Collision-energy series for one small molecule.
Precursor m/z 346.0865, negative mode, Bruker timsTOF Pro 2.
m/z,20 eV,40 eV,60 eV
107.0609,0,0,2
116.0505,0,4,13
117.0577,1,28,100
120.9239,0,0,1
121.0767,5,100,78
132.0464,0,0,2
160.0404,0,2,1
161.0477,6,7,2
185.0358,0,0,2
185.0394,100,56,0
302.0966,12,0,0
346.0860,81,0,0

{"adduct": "[M-H]-", "fragments": "302.0966 C15H16N3O2S-, 121.0767 C7H9N2-, 116.0505 C8H6N-", "formula": "C16H17N3O4S", "smiles": "Cn1nc(C2CC2)cc1S(=O)(=O)N1CCc2ccc(C(=O)O)cc21"}
